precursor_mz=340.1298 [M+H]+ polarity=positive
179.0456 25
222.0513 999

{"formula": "C18H17N3O4", "fragments": "222.0513 C9H8N3O4+", "smiles": "CCC(OC(=O)c1cnc2c(c1)c(=O)[nH]c(=O)n2C)c1ccccc1", "instrument": "Bruker timsTOF Pro 2", "collision_energy": "20 eV", "ccs": "187.6"}
